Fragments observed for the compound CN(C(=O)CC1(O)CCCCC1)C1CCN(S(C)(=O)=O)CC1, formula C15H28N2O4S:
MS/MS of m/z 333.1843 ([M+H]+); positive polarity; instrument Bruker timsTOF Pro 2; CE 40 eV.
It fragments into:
-----
67.054 | 6 C5H7+;
81.070 | 9 C6H9+;
84.081 | 39 C5H10N+;
95.086 | 88 C7H11+;
108.012 | 20 C2H6NO2S+;
162.059 | 100 C6H12NO2S+;
164.055 | 5;
193.101 | 75 C7H17N2O2S+
-----
CCS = 182.3
